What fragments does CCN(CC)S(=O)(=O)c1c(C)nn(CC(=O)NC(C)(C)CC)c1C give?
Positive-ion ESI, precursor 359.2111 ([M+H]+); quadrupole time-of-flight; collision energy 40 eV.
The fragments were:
(72.0807 14),(86.0965 21),(95.0607 10),
(123.0559 16),(136.0430 8),(136.0873 15),
(141.0121 14),(142.0435 46),(143.0274 9),
(153.0120 20),(155.0282 26),(159.0227 20),
(170.0386 55),(171.0228 84),(173.0382 49),
(198.0337 32),(216.0441 100),(232.1112 12),
(244.1120 64),(289.1326 19)
CCS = 192.5
